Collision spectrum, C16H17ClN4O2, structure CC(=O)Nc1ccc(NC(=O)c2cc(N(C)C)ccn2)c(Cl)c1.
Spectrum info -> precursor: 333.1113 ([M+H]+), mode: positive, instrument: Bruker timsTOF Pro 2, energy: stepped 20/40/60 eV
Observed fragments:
moz: [79.0420, 94.0658, 106.0533, 121.0770, 167.0379, 167.0824, 333.1118]
relInt: [10, 9, 17, 100, 25, 10, 63]
